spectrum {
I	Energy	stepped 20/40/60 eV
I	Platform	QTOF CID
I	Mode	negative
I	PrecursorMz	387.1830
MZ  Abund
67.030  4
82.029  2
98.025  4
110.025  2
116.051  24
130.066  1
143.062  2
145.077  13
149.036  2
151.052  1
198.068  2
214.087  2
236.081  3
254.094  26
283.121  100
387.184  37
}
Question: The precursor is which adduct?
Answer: [M-H]-
Question: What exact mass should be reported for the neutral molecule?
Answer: 388.1899
Question: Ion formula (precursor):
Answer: C23H23N4O2-
Question: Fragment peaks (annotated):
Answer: 283.121 C15H15N4O2-, 254.094 C14H12N3O2-, 145.077 C9H9N2-, 116.051 C8H6N-, 98.025 C4H4NO2-, 67.030 C3H3N2-
Question: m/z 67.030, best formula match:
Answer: C3H3N2-
Question: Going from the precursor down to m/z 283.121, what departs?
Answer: C8H8
Question: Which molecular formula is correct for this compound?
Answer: C23H24N4O2
Question: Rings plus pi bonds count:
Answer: 14
Question: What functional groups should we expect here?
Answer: amide, lactam, benzene ring, pyrazole
Question: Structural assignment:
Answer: O=C(NCc1ccccc1-n1cccn1)C1CC(=O)N(CCc2ccccc2)C1
Question: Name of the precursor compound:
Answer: 5-oxo-1-(2-phenylethyl)-N-{[2-(1H-pyrazol-1-yl)phenyl]methyl}pyrrolidine-3-carboxamide
